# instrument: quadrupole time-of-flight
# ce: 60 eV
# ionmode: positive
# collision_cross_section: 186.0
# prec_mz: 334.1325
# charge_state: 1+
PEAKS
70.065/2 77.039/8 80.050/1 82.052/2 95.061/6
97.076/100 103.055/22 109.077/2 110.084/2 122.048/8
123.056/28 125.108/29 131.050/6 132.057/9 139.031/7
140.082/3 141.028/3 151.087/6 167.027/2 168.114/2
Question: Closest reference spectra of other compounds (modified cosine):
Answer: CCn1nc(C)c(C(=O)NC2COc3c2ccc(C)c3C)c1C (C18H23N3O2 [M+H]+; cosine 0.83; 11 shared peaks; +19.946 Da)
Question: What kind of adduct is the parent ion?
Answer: [M+H]+
Question: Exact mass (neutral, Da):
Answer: 333.1244
Question: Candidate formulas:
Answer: C10H19F4N5OS (+1.7 ppm), C17H20ClN3O2 (+2.5 ppm), C10H22F2N3O5P (-3.9 ppm); 59 CHNOPSFCl formulas within 10 ppm
Question: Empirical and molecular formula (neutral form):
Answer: C17H20ClN3O2
Question: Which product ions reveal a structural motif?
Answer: 77.039 = phenyl
Question: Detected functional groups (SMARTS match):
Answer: amide, benzene ring, pyrazole, aryl chloride
Question: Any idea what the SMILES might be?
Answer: CCn1nc(C)c(C(=O)NC2CCOc3c(Cl)cccc32)c1C
